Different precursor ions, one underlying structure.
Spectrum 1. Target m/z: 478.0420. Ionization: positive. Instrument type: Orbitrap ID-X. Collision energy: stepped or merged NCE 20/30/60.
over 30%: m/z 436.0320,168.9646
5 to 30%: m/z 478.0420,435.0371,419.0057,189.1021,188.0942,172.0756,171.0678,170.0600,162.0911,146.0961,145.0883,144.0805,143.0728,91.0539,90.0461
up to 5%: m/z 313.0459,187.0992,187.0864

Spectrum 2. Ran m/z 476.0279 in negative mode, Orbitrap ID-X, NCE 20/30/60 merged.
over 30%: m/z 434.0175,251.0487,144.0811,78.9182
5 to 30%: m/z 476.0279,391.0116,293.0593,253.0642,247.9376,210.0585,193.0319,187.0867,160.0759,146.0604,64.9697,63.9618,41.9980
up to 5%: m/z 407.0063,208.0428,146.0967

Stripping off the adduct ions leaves 477.0347 from 478.0420 as [M+H]+, 477.0352 from 476.0279 as [M-H]-.
- State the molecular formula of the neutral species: C20H20BrN3O4S
- Which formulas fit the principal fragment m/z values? from the [M+H]+ precursor, 436.0320 C18H19BrN3O3S+, 188.0942 C11H12N2O+, 168.9646 C7H6Br+, 144.0805 C10H10N+, 143.0728 C10H9N+
- Title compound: N-[4-(3-{[(4-BROMOPHENYL)METHYL]SULFAMOYL}-4-METHYLPHENYL)-3-METHYL-1,2-OXAZOL-5-YL]ACETAMIDE
- Annotated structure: CC(=O)Nc1onc(C)c1-c1ccc(C)c(S(=O)(=O)NCc2ccc(Br)cc2)c1
